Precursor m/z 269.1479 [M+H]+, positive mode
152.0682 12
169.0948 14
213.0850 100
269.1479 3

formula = C11H19F3N2O2
fragments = 213.0850 C7H12F3N2O2+; 169.0948 C6H12F3N2+; 152.0682 C6H9F3N+
neutral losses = C4H8 (butene) to 213.0850; C5H8O2 (a Boc group, as isobutene + CO2) to 169.0948
smiles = CC(C)(C)OC(=O)NC1CNCC(C(F)(F)F)C1
instrument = Orbitrap ID-X
collision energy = NCE 15%
